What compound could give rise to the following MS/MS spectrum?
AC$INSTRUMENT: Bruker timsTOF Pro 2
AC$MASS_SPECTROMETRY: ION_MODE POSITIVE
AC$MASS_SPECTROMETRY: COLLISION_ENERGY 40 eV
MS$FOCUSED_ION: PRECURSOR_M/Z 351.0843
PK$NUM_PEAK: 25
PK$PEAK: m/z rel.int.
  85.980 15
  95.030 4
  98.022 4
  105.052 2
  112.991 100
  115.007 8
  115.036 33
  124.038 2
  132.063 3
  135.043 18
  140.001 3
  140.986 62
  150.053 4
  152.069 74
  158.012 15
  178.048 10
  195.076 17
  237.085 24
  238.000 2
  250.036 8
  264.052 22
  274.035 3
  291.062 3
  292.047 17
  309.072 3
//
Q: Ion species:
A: [M+H]+
Q: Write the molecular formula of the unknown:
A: C13H14ClF3N4O2
Q: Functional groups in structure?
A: amide, piperidine, pyrimidine, trifluoromethyl, aryl chloride
Q: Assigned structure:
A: C1C(NC(C)=O)CCC(C(F)(F)F)N1C(=O)c1ncncc1Cl
